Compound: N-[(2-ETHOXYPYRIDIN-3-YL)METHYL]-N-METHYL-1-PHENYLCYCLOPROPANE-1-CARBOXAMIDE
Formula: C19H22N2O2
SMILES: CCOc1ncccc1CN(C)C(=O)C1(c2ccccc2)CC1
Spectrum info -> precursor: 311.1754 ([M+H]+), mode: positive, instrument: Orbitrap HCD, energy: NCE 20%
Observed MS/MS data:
Mz 108.044 intensity 100 ion C6H6NO+ | Mz 136.075 intensity 99 ion C8H10NO+ | Mz 176.107 intensity 63 ion C11H14NO+ | Mz 311.175 intensity 55 ion C19H23N2O2+ | Mz 117.070 intensity 15 ion C9H9+ | Mz 204.138 intensity 9 | Mz 145.065 intensity 7 ion C10H9O+ | Mz 283.144 intensity 4 ion C17H19N2O2+
